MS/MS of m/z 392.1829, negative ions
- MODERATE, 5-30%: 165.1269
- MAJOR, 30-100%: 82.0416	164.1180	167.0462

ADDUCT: [M+HCOO]-
NEUTRAL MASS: 347.1845
CANDIDATE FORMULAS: C18H25N3O4 (+0.5 ppm), C18H31ClFNS (-0.8 ppm), C14H21N9O2 (+8.3 ppm), C15H29N3O4S (-9.2 ppm); 35 CHNOPSFCl formulas within 10 ppm
FORMULA: C18H25N3O4
SMILES: CC(C)(C)OC(=O)NCCNC(=O)C1CC(=O)N(c2ccccc2)C1
INSTRUMENT: Bruker timsTOF Pro 2
COLLISION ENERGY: 40 eV
CCS: 197.9
